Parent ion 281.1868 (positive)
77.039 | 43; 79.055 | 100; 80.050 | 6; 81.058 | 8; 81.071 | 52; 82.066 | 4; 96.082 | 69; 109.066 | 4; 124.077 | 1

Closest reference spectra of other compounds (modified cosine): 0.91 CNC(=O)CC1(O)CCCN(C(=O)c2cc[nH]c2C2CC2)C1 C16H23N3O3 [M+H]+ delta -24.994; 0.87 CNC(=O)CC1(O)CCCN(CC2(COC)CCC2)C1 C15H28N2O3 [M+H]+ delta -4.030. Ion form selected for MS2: [M+H]+. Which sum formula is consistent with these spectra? C15H24N2O3. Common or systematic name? 2-[1-(2-cyclobutylidenepropanoyl)-3-hydroxypiperidin-3-yl]-N-methylacetamide. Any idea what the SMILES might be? C1CCC1=C(C)C(=O)N1CCCC(O)(CC(=O)NC)C1. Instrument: Bruker timsTOF Pro 2. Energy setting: 60 eV. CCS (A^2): 165.0.
